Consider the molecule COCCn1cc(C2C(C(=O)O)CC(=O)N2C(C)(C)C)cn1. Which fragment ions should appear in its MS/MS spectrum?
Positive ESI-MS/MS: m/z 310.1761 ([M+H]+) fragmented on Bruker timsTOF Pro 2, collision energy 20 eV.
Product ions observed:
| m/z | rel. int. | ion |
|---|---|---|
| 127.087 | 112 | C6H11N2O+ |
| 128.035 | 158 | C5H6NO3+ |
| 193.096 | 47 | C10H13N2O2+ |
| 208.107 | 27 | C10H14N3O2+ |
| 208.111 | 26 |  |
| 210.123 | 146 | C10H16N3O2+ |
| 236.104 | 236 | C11H14N3O3+ |
| 237.087 | 57 | C11H13N2O4+ |
| 254.114 | 272 | C11H16N3O4+ |
| 310.176 | 999 | C15H24N3O4+ |
Collision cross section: 177.9
